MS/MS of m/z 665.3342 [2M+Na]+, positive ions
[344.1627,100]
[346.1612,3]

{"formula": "C13H27N3O4S", "instrument": "Bruker timsTOF Pro 2", "collision_energy": "stepped 20/40/60 eV", "ccs": "238.7"}
